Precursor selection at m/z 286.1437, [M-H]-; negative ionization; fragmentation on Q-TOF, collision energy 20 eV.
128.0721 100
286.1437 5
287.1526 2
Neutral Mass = 287.1521
Formula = C17H21NO3
Precursor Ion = C17H20NO3-
Fragments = 128.0721 C6H10NO2-
Smiles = Cc1ccc(C=CCC(=O)N2CCC(C(=O)O)CC2)cc1
